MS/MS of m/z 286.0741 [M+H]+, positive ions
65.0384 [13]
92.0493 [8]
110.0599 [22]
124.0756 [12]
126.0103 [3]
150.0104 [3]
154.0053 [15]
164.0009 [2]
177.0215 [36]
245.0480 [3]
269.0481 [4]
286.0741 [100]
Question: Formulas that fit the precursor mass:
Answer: C15H12ClN3O (-0.2 ppm), C9H13F2NO7 (+2.9 ppm), C9H16FNO6S (-5.0 ppm); 15 CHNOPSFCl formulas within 5 ppm
Question: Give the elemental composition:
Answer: C15H12ClN3O
Question: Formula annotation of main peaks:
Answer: 269.0481 C15H10ClN2O+, 177.0215 C9H6ClN2+, 92.0493 C6H6N+
Question: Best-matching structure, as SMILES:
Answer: Cc1ccc(-n2c(C)nc3cc(Cl)ccc3c2=O)nc1
Question: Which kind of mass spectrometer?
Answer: Orbitrap ID-X
Question: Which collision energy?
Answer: NCE 20/45/60 merged
